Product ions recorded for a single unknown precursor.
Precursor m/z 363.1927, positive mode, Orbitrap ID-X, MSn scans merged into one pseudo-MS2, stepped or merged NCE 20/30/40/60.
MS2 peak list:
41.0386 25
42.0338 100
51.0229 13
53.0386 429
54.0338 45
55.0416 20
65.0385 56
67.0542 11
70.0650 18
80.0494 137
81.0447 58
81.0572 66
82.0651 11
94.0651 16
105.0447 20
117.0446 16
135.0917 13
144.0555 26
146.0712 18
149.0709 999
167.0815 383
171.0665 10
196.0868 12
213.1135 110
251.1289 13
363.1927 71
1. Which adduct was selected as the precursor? [M+H]+
2. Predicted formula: C20H22N6O
3. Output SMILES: Cn1nc(C(=O)Nc2nc3ccccc3nc2N2CCCC2)cc1C1CC1
